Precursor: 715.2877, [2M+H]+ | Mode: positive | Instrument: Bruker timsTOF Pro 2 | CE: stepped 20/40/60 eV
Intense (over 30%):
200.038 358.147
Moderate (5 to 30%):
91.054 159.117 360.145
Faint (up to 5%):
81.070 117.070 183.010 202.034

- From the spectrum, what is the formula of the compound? C20H23NO3S
- For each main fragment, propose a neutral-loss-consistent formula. 358.147 C20H24NO3S+, 200.038 C8H10NO3S+, 183.010 C8H7O3S+, 159.117 C12H15+, 91.054 C7H7+, 81.070 C6H9+
- Which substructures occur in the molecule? amide, sulfone, benzene ring
- Compound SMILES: CS(=O)(=O)c1cccc(C(=O)NCC2(c3ccccc3)CCCC2)c1
